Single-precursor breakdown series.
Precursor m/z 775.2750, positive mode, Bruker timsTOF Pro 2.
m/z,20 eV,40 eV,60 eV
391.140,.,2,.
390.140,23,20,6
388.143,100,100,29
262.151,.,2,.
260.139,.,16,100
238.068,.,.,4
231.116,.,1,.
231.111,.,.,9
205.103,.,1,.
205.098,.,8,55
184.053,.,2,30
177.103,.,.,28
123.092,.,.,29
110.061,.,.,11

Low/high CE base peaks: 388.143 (C20H23ClN3O3+) / 260.139 (C14H18N3O2+).
ADDUCT: [2M+H]+
FRAGMENTS: 388.143 C20H23ClN3O3+; 260.139 C14H18N3O2+; 205.098 C11H13N2O2+; 184.053 C9H11ClNO+; 177.103 C10H13N2O+; 123.092 C7H11N2+; 110.061 C6H8NO+
FORMULA: C20H22ClN3O3
SMILES: CCN(C(=O)C1CC(=O)N(CCOc2ccccc2Cl)C1)c1cccnc1
